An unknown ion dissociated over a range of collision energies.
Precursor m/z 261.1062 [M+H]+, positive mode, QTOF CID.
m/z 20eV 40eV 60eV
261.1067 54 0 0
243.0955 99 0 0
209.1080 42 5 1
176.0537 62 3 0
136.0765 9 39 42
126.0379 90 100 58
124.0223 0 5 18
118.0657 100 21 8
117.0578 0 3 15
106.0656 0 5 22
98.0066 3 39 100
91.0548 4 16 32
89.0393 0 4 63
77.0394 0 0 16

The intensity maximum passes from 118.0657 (C8H8N+) at low energy to 98.0066 (C4H4NS+) at high energy.
Fragments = 243.0955 C14H15N2S+, 136.0765 C8H10NO+, 126.0379 C6H8NS+, 124.0223 C6H6NS+, 118.0657 C8H8N+, 117.0578 C8H7N+, 106.0656 C7H8N+, 98.0066 C4H4NS+
Formula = C14H16N2OS
Smiles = OCc1cccc(NCc2cnc(C3CC3)s2)c1
